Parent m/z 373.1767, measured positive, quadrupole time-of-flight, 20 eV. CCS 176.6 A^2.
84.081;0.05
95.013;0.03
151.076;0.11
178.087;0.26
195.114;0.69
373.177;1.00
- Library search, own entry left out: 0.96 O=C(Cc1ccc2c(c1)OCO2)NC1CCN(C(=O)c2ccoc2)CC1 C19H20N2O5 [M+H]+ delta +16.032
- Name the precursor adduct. [M+H]+
- Which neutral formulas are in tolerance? C20H24N2O5 (+2.4 ppm), C10H22F6N6O2 (-3.8 ppm), C10H23ClF2N10O (-5.0 ppm), C14H25N6O4P (+5.2 ppm), C21H25FN2OS (+6.1 ppm); 77 CHNOPSFCl formulas within 10 ppm
- what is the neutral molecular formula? C20H24N2O5
- Product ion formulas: 195.114 C10H15N2O2+, 178.087 C10H12NO2+, 151.076 C9H11O2+, 95.013 C5H3O2+, 84.081 C5H10N+
- Anyone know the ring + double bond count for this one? 10
- Connectivity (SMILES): COc1ccc(CC(=O)NC2CCN(C(=O)c3ccoc3)CC2)cc1OC
